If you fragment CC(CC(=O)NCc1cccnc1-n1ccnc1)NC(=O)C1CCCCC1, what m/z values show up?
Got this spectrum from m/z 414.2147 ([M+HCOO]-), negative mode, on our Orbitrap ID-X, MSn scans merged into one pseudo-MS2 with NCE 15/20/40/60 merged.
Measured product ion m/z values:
#m/z	height	annotation
41.9983	7	CNO-
44.9977	6
50.0034	5	C3N-
67.0299	60	C3H3N2-
93.0458	7	C5H5N2-
121.0771	3	C7H9N2-
126.0923	11	C7H12NO-
131.0614	8	C8H7N2-
144.0565	11	C8H6N3-
172.0879	35	C10H10N3-
241.1094	4	C13H13N4O-
368.2090	100	C20H26N5O2-
